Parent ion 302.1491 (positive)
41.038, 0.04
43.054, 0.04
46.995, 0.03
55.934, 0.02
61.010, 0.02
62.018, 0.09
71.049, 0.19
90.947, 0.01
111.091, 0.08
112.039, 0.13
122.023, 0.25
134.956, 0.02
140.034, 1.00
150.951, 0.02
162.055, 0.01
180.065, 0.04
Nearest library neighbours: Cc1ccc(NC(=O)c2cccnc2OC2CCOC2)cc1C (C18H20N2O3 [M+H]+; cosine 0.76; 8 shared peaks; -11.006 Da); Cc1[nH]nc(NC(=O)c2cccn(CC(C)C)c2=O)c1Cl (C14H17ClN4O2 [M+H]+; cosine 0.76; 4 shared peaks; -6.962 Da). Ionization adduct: [M+H]+. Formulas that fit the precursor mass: C13H23ClF3NO (-0.7 ppm), C16H19N3O3 (-2.7 ppm), C16H22ClF2N (+3.1 ppm); 14 CHNOPSFCl formulas within 5 ppm. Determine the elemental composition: C16H19N3O3. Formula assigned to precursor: C16H20N3O3+. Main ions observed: 122.023 C6H4NO2+, 111.091 C6H11N2+, 71.049 C4H7O+. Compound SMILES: C1(Oc2ncccc2C(=O)N2CCC(C#N)CC2)CCOC1. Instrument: Orbitrap ID-X. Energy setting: NCE 60%.
